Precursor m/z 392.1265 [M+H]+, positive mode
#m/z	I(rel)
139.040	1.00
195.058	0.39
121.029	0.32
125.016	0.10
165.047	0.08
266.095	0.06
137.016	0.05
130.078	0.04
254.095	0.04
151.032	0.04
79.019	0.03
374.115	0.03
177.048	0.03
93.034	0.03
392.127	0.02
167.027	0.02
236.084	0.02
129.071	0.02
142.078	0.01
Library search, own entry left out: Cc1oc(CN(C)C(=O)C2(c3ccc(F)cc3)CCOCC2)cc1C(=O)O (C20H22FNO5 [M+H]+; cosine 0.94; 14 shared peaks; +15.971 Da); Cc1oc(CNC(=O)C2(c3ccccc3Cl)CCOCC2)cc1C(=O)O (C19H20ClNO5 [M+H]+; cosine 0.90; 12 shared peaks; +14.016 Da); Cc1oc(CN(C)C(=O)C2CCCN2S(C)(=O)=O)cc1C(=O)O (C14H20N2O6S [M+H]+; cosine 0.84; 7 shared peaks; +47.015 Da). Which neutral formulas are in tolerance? C20H22ClNO5 (+1.5 ppm), C12H20F3N3O8 (-2.6 ppm), C13H19ClFN7O4 (+5.4 ppm); 135 CHNOPSFCl formulas within 10 ppm. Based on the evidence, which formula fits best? C20H22ClNO5. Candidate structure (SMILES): Cc1oc(CN(C)C(=O)C2(c3ccc(Cl)cc3)CCOCC2)cc1C(=O)O. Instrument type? Bruker timsTOF Pro 2. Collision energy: 20/40/60 eV combined. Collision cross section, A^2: 191.3.
